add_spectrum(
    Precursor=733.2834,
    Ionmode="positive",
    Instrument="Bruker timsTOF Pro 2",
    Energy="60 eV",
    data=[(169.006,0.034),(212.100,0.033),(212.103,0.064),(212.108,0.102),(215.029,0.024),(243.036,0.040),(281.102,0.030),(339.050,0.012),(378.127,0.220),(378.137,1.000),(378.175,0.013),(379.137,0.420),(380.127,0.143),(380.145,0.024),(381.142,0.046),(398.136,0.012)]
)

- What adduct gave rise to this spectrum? [2M+Na]+
- Calculate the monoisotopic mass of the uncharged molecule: 355.1467
- Peak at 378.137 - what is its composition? C18H21N5NaOS+
- Deduce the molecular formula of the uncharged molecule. C18H21N5OS
- Sum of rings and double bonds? 11
- Functional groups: amide; thioether; benzene ring; pyrazole; pyrimidine
- Can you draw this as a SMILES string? CCN(Cc1ccccc1)C(=O)C(C)Sc1ncnc2c1cnn2C
